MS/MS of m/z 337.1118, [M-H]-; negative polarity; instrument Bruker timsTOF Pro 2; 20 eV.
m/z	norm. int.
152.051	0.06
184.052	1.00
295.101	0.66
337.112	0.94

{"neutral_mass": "338.1179", "formula": "C18H15FN4O2", "precursor_ion": "C18H14FN4O2-", "fragments": "295.101 C16H12FN4O-, 184.052 C10H6N3O-, 152.051 C8H7FNO-", "groups": "amide, benzene ring, imidazole, aryl fluoride", "smiles": "CC(=O)Nc1ccc(F)c(C(=O)Nc2cccc(-c3ncc[nH]3)c2)c1"}
